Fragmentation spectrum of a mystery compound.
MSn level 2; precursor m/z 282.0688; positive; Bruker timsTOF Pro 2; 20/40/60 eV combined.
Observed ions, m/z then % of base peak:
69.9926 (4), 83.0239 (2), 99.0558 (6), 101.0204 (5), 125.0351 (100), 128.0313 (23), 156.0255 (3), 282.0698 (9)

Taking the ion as [M+H]+, the neutral mass is 282.0688 - 1.0073 = 281.0615 Da.
Formula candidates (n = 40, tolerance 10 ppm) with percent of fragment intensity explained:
C7H15N5O3S2 -0.4 ppm, 100%
C12H9F2N3O3 +1.2 ppm, 100%
C9H10F3N3O4 -2.9 ppm, 100%
C9H16ClN3O3S +5.1 ppm, 100%
C7H15N5O3S2 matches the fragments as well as C12H9F2N3O3; still, the formula is C12H9F2N3O3 (+1.2 ppm, RDBE 9).
Annotated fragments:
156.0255 C7H4F2NO+, loss of C5H6N2O2
128.0313 C6H4F2N+, loss of C6H6N2O3
125.0351 C5H5N2O2+, loss of C7H5F2NO
99.0558 C4H7N2O+, loss of C8H3F2NO2
69.9926 C2NO2+, loss of C10H10F2N2O
Structure: Cc1cc(NC(=O)C(=O)Nc2ccc(F)c(F)c2)no1 (C12H9F2N3O3).
